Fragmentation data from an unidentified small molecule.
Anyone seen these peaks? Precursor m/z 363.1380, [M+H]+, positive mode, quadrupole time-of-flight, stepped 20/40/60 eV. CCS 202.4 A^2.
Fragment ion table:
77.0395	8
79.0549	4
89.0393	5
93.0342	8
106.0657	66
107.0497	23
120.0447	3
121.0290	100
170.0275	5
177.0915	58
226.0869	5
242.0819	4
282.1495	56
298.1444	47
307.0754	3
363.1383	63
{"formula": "C18H22N2O4S", "smiles": "CC(C)COc1ccc(C(=O)NCc2ccc(S(N)(=O)=O)cc2)cc1"}
